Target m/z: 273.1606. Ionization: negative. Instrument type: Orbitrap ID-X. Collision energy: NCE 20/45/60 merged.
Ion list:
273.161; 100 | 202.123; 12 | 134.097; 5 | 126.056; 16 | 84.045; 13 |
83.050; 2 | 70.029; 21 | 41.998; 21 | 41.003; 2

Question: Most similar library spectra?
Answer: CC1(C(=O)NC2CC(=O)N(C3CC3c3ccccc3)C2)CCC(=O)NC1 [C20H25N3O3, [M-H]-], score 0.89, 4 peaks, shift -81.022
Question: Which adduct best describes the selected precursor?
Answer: [M-H]-
Question: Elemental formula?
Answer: C16H22N2O2
Question: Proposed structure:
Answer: CCc1cc(NC(=O)C2(C)CCC(=O)NC2)ccc1C
